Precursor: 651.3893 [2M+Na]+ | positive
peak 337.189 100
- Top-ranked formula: C19H26N2O2
- Major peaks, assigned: 337.189 C19H26N2NaO2+
- Which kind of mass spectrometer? Bruker timsTOF Pro 2
- Which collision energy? 40 eV
- CCS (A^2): 265.9
